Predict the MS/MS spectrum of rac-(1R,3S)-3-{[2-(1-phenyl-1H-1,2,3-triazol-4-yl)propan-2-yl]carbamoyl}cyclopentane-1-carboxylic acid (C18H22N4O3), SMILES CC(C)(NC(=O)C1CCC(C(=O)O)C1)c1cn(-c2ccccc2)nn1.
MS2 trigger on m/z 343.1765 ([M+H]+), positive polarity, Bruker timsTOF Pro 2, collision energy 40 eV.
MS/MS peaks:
- 77.0396, 231
- 95.0499, 25
- 104.0501, 945
- 112.0769, 47
- 115.0543, 49
- 117.0582, 49
- 130.0653, 66
- 140.0714, 44
- 141.0701, 29
- 142.0660, 26
- 143.0737, 810
- 156.0813, 56
- 157.0885, 98
- 158.0971, 999
- 176.1075, 26
- 186.1024, 129
CCS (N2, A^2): 183.8
